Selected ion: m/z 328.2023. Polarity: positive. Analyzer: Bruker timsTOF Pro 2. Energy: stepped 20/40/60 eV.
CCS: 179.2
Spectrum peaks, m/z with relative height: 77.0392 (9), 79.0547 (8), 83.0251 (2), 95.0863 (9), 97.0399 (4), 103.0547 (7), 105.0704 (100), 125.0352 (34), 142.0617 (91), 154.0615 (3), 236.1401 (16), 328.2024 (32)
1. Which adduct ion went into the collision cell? [M+H]+
2. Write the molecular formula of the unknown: C19H25N3O2
3. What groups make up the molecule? amide, benzene ring
4. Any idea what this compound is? 2-(5-methyl-1,3,4-oxadiazol-2-yl)-N-{[1-(2-methylphenyl)cyclohexyl]methyl}acetamide
5. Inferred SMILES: Cc1nnc(CC(=O)NCC2(c3ccccc3C)CCCCC2)o1
